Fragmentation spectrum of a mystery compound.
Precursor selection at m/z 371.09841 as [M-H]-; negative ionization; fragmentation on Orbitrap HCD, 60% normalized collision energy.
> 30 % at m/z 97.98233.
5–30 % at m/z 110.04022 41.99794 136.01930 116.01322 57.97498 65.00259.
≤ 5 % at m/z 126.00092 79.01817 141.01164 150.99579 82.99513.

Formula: C18H17FN4O2S
Smiles: n1nc(-c2ccco2)sc1C1CCN(C(=O)Nc2ccc(F)cc2)CC1
